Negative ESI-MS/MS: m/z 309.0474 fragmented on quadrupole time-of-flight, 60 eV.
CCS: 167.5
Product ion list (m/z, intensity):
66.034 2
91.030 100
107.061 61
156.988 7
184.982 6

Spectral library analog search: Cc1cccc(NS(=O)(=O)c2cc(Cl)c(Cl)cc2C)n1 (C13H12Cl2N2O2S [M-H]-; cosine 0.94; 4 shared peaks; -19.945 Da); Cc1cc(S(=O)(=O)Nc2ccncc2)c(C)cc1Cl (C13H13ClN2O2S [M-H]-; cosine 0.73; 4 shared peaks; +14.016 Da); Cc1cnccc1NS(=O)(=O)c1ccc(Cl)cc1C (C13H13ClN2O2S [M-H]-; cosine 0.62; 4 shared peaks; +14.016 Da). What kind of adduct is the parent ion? [M-H]-. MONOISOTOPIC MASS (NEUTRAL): 310.0543. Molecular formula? C14H15ClN2O2S. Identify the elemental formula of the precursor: C14H14ClN2O2S-. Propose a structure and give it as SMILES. Cc1cccc(NS(=O)(=O)c2cc(C)c(Cl)cc2C)n1.
